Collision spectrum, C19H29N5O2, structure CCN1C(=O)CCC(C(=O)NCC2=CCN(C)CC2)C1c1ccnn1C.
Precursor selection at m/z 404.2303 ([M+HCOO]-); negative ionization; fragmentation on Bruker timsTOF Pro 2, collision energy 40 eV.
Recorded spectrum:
+++ (above 30% of base peak):
221.130 [C12H17N2O2-]; 179.120 [C10H15N2O-]
++ (5-30%):
135.092 [C8H11N2-]; 287.188 [C16H23N4O-]; 358.232; 81.046 [C4H5N2-]; 96.045 [C5H6NO-]; 358.219
+ (below 5%):
358.238; 359.227; 98.060 [C5H8NO-]; 94.068 [C6H8N-]; 206.130 [C11H16N3O-]; 205.133 [C12H17N2O-]
